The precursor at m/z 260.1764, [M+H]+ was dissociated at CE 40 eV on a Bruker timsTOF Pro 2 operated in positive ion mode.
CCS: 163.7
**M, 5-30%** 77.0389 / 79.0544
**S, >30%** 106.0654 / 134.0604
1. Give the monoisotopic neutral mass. 259.1685
2. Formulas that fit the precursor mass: C15H21N3O (+2.6 ppm), C10H21F4N3 (+7.6 ppm), C8H18FN9 (+8.5 ppm); 6 CHNOPSFCl formulas within 10 ppm
3. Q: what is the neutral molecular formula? C15H21N3O
4. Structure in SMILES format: Cc1ccc(C(=O)N(C2CC2)C2CCNC2)c(C)n1
